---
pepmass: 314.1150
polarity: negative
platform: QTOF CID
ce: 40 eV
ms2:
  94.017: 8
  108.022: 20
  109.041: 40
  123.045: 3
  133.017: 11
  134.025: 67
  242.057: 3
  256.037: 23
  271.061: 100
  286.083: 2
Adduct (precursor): [M-H]-
Anyone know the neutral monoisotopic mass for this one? 315.1219
Which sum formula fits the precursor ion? C16H16N3O4-
Major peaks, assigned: 271.061 C13H9N3O4-, 109.041 C5H5N2O-, 108.022 C4H2N3O-, 94.017 C4H2N2O-
What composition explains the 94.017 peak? C4H2N2O-
m/z 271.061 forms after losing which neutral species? C3H7
Which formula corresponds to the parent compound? C16H17N3O4
Unsaturation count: 10
Structural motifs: amide, methoxy, benzene ring, pyrimidine
Give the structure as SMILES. COc1ccc2c(c1)C(NC(=O)c1cnc(OC)nc1)CCO2
